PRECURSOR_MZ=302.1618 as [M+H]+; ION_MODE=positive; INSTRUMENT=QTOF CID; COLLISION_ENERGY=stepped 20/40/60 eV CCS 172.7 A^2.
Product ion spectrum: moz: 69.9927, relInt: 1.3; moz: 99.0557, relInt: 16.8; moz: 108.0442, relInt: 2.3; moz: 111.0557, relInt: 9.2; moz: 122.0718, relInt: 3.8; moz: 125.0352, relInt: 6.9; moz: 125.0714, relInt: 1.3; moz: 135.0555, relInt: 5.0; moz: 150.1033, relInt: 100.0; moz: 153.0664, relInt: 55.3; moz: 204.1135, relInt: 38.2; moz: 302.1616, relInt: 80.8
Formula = C15H19N5O2
Smiles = Cc1cc(NC(=O)CCn2nc(C3CC3)nc2C2CC2)no1
